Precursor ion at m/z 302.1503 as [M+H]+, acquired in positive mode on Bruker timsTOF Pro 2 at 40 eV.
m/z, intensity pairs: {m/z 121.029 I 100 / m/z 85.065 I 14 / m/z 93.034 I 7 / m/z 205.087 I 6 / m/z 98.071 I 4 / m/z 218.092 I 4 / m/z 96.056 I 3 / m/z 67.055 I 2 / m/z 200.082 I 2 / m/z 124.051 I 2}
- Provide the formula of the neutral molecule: C16H19N3O3
- Name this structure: N-(1-methyl-1H-pyrazol-4-yl)-4-[(oxolan-2-yl)methoxy]benzamide
- 2D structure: Cn1cc(NC(=O)c2ccc(OCC3CCCO3)cc2)cn1
